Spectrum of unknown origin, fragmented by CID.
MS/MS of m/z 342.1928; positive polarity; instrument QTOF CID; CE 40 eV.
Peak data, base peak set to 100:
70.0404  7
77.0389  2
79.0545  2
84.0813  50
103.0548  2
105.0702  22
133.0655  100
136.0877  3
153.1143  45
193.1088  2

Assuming [M+H]+, subtracting the adduct gives 342.1928 - 1.0073 = 341.1855 Da for the neutral.
Elemental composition C18H23N5O2 (+1.0 ppm, RDBE 10), picked from 32 formulas within 10 ppm.
Proposed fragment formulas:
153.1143 C7H13N4+, loss of C11H11NO2
136.0877 C7H10N3+, loss of C11H14N2O2
133.0655 C9H9O+, loss of C9H15N5O
105.0702 C8H9+, loss of C10H15N5O2
84.0813 C5H10N+, loss of C13H14N4O2; tetrahydropyridinium (piperidine type)
70.0404 C2H4N3+, loss of C16H20N2O2
For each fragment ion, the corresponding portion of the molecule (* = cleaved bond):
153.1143 *N1CCCCC1c1nc[nH]n1
136.0877 *CCCCC(*)c1nc[nH]n1
133.0655 *C(=O)c1cc(C)cc(C)c1
105.0702 *c1cc(C)cc(C)c1
The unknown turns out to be 3,5-dimethyl-N-{2-oxo-2-[2-(1H-1,2,4-triazol-3-yl)piperidin-1-yl]ethyl}benzamide; its formula is C18H23N5O2 and its SMILES is Cc1cc(C)cc(C(=O)NCC(=O)N2CCCCC2c2nc[nH]n2)c1.
